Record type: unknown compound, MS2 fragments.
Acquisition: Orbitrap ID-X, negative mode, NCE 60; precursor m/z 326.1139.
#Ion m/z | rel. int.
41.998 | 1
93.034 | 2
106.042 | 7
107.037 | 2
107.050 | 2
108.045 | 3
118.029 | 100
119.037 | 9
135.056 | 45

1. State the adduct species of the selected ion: [M-H]-
2. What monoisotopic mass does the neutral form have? 327.1219
3. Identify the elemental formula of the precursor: C17H16N3O4-
4. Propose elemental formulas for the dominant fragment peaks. 135.056 C7H7N2O-; 119.037 C7H5NO-; 118.029 C7H4NO-
5. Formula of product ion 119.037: C7H5NO-
6. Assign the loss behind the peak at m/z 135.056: C10H9NO3
7. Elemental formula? C17H17N3O4
8. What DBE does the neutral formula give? 11
9. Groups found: carboxylic acid; urea; benzene ring
10. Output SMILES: Cc1ccc(NC(=O)NN=Cc2ccc(OCC(=O)O)cc2)cc1
